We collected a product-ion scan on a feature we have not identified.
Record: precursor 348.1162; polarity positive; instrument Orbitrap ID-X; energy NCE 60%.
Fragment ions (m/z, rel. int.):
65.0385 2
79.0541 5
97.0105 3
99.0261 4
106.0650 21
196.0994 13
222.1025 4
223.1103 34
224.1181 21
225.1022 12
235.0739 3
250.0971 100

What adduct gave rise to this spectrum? [M+H]+
Theoretical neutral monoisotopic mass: 347.1092
Which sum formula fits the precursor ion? C20H18N3OS+
Peak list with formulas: 250.0971 C15H12N3O+; 224.1181 C14H14N3+; 223.1103 C14H13N3+; 222.1025 C14H12N3+; 106.0650 C7H8N+; 99.0261 C5H7S+; 97.0105 C5H5S+; 79.0541 C6H7+
What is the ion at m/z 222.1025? C14H12N3+
Loss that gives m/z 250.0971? C5H6S
Molecular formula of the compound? C20H17N3OS
IHD? 14
Which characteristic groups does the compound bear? amide, benzene ring, thiophene, imidazole
Elucidated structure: Cc1ccc2nc(-c3ccc(NC(=O)Cc4cccs4)cc3)[nH]c2c1
Identify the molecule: N-[4-(5-methyl-1H-benzimidazol-2-yl)phenyl]-2-(2-thienyl)acetamide
